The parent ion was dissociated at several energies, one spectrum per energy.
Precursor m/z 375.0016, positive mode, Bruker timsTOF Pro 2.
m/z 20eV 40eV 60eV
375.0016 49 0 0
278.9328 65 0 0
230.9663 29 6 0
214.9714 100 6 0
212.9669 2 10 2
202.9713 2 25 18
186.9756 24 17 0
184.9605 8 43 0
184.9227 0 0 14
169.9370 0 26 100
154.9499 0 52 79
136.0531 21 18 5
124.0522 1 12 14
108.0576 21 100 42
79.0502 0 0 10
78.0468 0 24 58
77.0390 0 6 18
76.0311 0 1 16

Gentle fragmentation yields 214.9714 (C8H8BrO2+) as the main ion, while stronger fragmentation makes 169.9370 (C6H3BrO+) the main ion.
- Name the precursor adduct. [M+H]+
- Assign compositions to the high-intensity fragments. 278.9328 C8H8BrO4S+; 214.9714 C8H8BrO2+; 202.9713 C7H8BrO2+; 186.9756 C7H8BrO+; 184.9605 C7H6BrO+; 169.9370 C6H3BrO+; 154.9499 C6H4Br+; 136.0531 C8H8O2+
- Suggest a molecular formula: C13H15BrN2O4S
- Annotated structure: COc1cc(S(=O)(=O)n2nc(C)cc2C)c(OC)cc1Br
